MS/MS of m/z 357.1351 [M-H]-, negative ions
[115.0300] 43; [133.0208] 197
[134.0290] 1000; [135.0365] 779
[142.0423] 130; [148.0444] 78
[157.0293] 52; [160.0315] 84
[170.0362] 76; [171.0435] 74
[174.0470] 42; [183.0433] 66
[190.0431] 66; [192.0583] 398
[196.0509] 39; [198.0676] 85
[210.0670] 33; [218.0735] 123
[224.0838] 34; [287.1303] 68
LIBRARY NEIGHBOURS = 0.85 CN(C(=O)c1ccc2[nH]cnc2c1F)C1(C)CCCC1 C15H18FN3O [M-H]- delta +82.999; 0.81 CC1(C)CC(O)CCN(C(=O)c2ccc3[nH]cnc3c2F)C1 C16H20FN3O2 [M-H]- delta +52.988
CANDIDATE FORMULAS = C18H22ClF3N2 (0.0 ppm), C16H18F4N4O (+2.0 ppm), C12H27ClN4O4S (-5.0 ppm), C10H24Cl2N8O2 (+6.8 ppm), C16H23F5OS (+9.5 ppm); 80 CHNOPSFCl formulas within 10 ppm
FORMULA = C16H18F4N4O
FRAGMENTS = 218.0735 C11H9FN3O-; 192.0583 C9H7FN3O-; 135.0365 C7H4FN2-; 134.0290 C7H3FN2-; 133.0208 C7H2FN2-
SMILES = CN(C(=O)c1ccc2[nH]cnc2c1F)C1CCN(CC(F)(F)F)CC1
NAME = 4-fluoro-N-methyl-N-[1-(2,2,2-trifluoroethyl)piperidin-4-yl]-1H-1,3-benzodiazole-5-carboxamide
INSTRUMENT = Bruker timsTOF Pro 2
COLLISION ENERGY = 60 eV
CCS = 182.1
